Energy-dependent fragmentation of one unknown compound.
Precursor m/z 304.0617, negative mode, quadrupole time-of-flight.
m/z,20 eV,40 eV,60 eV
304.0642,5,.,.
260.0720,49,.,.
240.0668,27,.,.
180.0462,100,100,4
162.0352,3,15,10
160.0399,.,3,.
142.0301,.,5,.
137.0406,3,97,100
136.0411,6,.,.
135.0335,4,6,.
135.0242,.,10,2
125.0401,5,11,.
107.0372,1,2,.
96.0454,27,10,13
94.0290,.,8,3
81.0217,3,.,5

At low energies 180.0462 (C9H7FNO2-) dominates the spectrum; 137.0406 (C8H6FO-) does so at high energies.
How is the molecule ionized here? [M-H]-. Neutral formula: C15H12FNO5. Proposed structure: O=C(O)c1ccc(CNC(=O)C2Cc3cccc(F)c3O2)o1. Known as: 5-{[(7-fluoro-2,3-dihydro-1-benzofuran-2-yl)formamido]methyl}furan-2-carboxylic acid.
